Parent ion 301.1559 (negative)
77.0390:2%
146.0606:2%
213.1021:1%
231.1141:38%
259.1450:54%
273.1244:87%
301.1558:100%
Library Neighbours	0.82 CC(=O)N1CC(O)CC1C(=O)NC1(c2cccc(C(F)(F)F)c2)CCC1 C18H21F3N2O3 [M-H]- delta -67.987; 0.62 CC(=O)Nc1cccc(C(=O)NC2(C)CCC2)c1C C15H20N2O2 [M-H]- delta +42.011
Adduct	[M-H]-
Formula	C17H22N2O3
Neutral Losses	C2H4 (ethylene) to 273.1244; C2H2O (ketene) to 259.1450
Smiles	CC(=O)N1CC(O)CC1C(=O)NC1(c2ccccc2)CCC1
Name	(2R,4R)-1-acetyl-4-hydroxy-N-(1-phenylcyclobutyl)pyrrolidine-2-carboxamide
Instrument	Bruker timsTOF Pro 2
Collision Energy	20 eV
Ccs	182.1
